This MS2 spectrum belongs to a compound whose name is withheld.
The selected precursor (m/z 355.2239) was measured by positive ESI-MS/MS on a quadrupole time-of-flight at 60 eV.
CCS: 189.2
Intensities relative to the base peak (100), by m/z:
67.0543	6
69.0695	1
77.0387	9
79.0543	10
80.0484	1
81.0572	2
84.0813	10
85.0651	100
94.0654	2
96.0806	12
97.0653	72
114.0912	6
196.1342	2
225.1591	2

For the [M+H]+ case the neutral comes to 355.2239 - 1.0073 = 354.2166 Da.
formula_candidates=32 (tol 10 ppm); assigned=C18H30N2O5; error=+3.3 ppm; rdbe=5
Explained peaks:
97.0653 C6H9O+, loss of C12H22N2O4
96.0806 C6H10N+, loss of C12H21NO5
85.0651 C5H9O+, loss of C13H22N2O4
84.0813 C5H10N+, loss of C13H21NO5
79.0543 C6H7+, loss of C12H24N2O5
Substructures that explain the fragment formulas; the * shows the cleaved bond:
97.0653 *CC1(*)CCOCC1
Everything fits N-(4-{[(oxan-2-yl)formamido]methyl}oxan-4-yl)oxane-2-carboxamide, C18H30N2O5, SMILES O=C(NCC1(NC(=O)C2CCCCO2)CCOCC1)C1CCCCO1.
